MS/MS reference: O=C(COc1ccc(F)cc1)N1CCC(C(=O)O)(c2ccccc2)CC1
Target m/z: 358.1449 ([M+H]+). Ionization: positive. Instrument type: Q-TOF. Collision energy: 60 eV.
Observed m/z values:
95.029;100
158.097;82
103.054;79
144.057;45
187.099;42
97.045;38
144.081;38
117.070;38
115.055;36
128.062;36
125.040;33
131.074;27
91.054;25
77.039;22
186.092;22
104.049;21
